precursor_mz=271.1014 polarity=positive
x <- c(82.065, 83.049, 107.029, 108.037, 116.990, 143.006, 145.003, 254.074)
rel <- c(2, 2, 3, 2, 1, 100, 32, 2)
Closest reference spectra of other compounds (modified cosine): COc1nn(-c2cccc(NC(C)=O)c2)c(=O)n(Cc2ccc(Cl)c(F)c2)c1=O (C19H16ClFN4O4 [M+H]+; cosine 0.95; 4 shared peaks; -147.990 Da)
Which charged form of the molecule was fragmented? [M+H]+
Elemental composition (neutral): C13H16ClFN2O
Fragment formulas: 143.006 C7H5ClF+; 107.029 C7H4F+
Proposed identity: (3S,4S)-1-[(4-chloro-2-fluorophenyl)methyl]-4-methylpyrrolidine-3-carboxamide
Structure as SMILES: CC1CN(Cc2ccc(Cl)cc2F)CC1C(N)=O
Instrument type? Bruker timsTOF Pro 2
Collision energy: 40 eV
Collision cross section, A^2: 158.3
